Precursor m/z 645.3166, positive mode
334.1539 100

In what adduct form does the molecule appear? [2M+Na]+. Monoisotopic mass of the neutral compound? 311.1634. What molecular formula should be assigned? C18H21N3O2. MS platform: Bruker timsTOF Pro 2. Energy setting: stepped 20/40/60 eV. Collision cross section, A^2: 238.2.
